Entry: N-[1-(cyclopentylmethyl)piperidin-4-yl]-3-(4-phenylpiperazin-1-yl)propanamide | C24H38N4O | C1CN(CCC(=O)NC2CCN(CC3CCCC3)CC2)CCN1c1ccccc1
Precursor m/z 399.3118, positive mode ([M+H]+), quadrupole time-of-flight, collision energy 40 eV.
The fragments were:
up to 5%	166.1587 [C11H20N+]	399.3119 [C24H39N4O+]
5 to 30%	70.0659 [C4H8N+]	132.0812 [C9H10N+]	160.1004 [C10H12N2+]	237.1974 [C14H25N2O+]
over 30%	175.1236 [C11H15N2+]
CCS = 211.0
